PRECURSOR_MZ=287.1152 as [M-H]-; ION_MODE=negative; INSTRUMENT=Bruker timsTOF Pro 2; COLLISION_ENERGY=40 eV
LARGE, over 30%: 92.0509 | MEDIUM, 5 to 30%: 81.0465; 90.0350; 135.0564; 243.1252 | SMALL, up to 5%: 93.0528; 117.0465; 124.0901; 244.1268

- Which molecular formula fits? C14H16N4O3
- SMILES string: Cc1nc(C(=O)NC(C)c2cnn(C)c2)ccc1C(=O)O
